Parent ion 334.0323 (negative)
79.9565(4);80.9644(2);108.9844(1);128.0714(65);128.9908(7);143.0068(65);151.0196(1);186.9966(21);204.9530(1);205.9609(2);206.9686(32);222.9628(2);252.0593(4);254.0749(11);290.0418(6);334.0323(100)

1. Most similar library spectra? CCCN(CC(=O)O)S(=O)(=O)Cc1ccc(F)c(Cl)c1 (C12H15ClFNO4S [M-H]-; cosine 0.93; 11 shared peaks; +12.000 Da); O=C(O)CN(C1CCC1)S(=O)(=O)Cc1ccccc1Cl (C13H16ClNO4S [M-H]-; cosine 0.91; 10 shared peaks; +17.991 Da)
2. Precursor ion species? [M-H]-
3. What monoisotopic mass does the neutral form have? 335.0394
4. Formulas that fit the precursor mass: C13H15ClFNO4S (+0.4 ppm), C19H7F2NO3 (+0.5 ppm), C17H9F4NS (+1.2 ppm), C11H11F6NO2S (-5.6 ppm), C17H9N3O3S (+9.3 ppm); 96 CHNOPSFCl formulas within 10 ppm
5. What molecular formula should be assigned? C13H15ClFNO4S
6. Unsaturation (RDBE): 6
7. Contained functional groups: carboxylic acid, sulfonamide, benzene ring, piperidine, aryl fluoride, aryl chloride
8. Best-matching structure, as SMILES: O=C(O)C1CCCCN1S(=O)(=O)Cc1ccc(Cl)c(F)c1
9. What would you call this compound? 1-[(4-chloro-3-fluorophenyl)methanesulfonyl]piperidine-2-carboxylic acid
10. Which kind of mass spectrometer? Bruker timsTOF Pro 2
11. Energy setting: stepped 20/40/60 eV
12. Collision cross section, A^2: 169.2
